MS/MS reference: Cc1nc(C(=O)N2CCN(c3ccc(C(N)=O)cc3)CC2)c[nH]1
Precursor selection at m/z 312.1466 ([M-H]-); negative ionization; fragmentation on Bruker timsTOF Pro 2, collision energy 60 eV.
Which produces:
81.0465[99] <C4H5N2->
92.0513[100] <C6H6N->
93.0369[3]
107.0627[3] <C6H7N2->
117.0454[55] <C7H5N2->
120.0459[3] <C7H6NO->
135.0569[23] <C7H7N2O->
148.0513[5] <C7H6N3O->
